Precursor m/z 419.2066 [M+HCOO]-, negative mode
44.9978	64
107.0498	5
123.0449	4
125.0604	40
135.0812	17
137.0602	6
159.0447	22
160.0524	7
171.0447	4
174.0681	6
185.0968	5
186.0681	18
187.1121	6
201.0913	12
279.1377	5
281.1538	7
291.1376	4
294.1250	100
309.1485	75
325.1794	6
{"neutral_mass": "374.2093", "formula": "C22H30O5", "class": "Steroids and steroid derivatives / Hydroxysteroids", "groups": "ketone; alcohol; steroid-type tetracycle", "smiles": "CC12C=CC(=O)C=C1C(C)CC1C2C(O)CC2(C)C1CCC2(O)C(=O)CO", "name": "methylprednisolone", "instrument": "Orbitrap ID-X", "collision_energy": "NCE 60%"}
